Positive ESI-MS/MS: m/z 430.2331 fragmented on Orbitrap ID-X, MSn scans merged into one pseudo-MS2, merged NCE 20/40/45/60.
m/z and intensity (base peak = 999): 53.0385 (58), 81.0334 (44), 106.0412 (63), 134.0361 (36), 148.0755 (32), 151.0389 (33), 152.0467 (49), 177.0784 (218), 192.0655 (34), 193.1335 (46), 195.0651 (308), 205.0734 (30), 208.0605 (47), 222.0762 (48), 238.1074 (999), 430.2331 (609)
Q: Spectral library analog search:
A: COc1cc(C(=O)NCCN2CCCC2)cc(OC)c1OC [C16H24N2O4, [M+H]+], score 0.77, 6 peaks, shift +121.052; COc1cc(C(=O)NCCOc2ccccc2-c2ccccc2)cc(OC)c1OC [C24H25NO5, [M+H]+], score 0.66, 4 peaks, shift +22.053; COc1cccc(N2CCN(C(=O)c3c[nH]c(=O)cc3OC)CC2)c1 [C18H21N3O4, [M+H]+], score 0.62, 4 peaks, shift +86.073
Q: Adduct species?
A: [M+H]+
Q: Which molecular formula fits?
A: C23H31N3O5
Q: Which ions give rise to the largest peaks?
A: 238.1074 C12H16NO4+, 195.0651 C10H11O4+, 177.0784 C10H11NO2+
Q: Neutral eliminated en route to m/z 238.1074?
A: C11H16N2O
Q: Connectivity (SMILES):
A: COc1ccccc1N1CCN(CCNC(=O)c2cc(OC)c(OC)c(OC)c2)CC1
